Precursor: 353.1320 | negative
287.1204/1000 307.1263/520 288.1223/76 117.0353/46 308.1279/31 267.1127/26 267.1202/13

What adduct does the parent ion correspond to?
[M+HCOO]-
Give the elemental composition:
C16H18F2N2O2
Which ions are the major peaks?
307.1263 C16H17F2N2O2-; 287.1204 C16H16FN2O2-
Compound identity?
N-{[1-(2,2-difluoroethyl)pyrrolidin-2-yl]methyl}-1-benzofuran-3-carboxamide
Resolved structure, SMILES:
O=C(NCC1CCCN1CC(F)F)c1coc2ccccc12
Instrument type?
Bruker timsTOF Pro 2
CE:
20 eV
Collision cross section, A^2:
181.2
